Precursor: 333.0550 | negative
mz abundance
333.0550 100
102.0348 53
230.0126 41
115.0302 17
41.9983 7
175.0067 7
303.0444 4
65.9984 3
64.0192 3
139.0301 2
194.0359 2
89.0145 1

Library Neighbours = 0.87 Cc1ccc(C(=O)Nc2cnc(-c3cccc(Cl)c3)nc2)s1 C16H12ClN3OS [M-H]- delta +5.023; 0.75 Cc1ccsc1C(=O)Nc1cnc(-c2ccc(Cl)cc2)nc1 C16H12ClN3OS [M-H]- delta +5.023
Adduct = [M-H]-
Neutral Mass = 334.0621
Formula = C18H11ClN4O
Smiles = N#Cc1ccc(C(=O)Nc2cnc(-c3cccc(Cl)c3)nc2)cc1
Instrument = Orbitrap ID-X, MSn scans merged into one pseudo-MS2
Collision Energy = NCE 20/40/45/60 merged
